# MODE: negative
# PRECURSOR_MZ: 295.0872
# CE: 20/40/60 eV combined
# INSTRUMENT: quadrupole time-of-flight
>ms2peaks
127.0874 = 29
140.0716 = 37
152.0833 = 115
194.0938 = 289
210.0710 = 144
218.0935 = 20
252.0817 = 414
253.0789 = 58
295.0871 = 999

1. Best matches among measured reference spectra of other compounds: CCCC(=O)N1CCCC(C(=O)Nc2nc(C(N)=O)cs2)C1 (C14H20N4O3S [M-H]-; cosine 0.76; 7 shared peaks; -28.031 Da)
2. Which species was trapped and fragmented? [M-H]-
3. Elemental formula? C12H16N4O3S
4. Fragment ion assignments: 253.0789 C10H13N4O2S-, 252.0817 C11H14N3O2S-, 210.0710 C9H12N3OS-, 140.0716 C7H10NO2-
5. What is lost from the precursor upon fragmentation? C2H2O (ketene) to 253.0789, CHNO (isocyanic acid) to 252.0817
6. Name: 2-(1-acetyl-3-methylpyrrolidine-3-amido)-1,3-thiazole-4-carboxamide
7. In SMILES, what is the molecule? CC(=O)N1CCC(C)(C(=O)Nc2nc(C(N)=O)cs2)C1
